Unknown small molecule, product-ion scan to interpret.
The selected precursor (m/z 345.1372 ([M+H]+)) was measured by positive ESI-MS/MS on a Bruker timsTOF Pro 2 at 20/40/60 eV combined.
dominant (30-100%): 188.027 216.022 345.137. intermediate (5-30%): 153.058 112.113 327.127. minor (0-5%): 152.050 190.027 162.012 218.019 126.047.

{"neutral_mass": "344.1292", "precursor_ion": "C19H22ClN2O2+", "fragments": "327.127 C19H20ClN2O+, 216.022 C12H7ClNO+, 188.027 C11H7ClN+, 153.058 C11H7N+, 112.113 C7H14N+", "neutral_losses": "H2O (water) to 327.127", "formula": "C19H21ClN2O2", "rdbe": "10", "groups": "amide, alcohol, benzene ring, pyridine, piperidine, aryl chloride", "smiles": "O=C(c1cc(-c2ccccn2)ccc1Cl)N1CCCCC1CCO", "name": "2-{1-[2-chloro-5-(pyridin-2-yl)benzoyl]piperidin-2-yl}ethan-1-ol"}
